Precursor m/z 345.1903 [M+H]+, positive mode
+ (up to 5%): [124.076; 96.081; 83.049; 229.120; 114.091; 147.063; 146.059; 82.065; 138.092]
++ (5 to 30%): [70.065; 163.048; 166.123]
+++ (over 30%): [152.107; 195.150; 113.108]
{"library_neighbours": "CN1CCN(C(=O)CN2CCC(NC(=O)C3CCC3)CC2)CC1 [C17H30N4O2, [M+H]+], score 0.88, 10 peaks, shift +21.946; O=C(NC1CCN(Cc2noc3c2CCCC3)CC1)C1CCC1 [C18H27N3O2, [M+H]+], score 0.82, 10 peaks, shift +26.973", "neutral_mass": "344.1824", "candidate_formulas": "C11H29FN6OS2 (+0.6 ppm), C16H23F3N4O (+1.8 ppm), C10H28N6O5S (-3.4 ppm), C11H26F2N6O2S (+7.0 ppm), C16H29ClN4S (+8.4 ppm); 44 CHNOPSFCl formulas within 10 ppm", "formula": "C16H23F3N4O", "smiles": "O=C(NC1CCN(Cc2nccn2CC(F)(F)F)CC1)C1CCC1", "instrument": "Bruker timsTOF Pro 2", "collision_energy": "40 eV", "ccs": "178.0"}
